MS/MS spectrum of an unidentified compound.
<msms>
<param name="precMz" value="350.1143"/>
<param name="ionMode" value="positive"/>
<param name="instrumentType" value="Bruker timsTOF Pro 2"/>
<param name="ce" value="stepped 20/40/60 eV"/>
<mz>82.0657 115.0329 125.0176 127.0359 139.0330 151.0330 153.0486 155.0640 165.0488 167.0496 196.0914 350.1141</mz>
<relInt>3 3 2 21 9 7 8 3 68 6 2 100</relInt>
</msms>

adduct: [M+H]+
precursor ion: C17H18F2N3OS+
formula: C17H17F2N3OS
groups: amide; benzene ring; imidazole; thiazole; aryl fluoride
smiles: Cc1cn2c(CN(C)C(=O)Cc3c(F)cccc3F)c(C)nc2s1
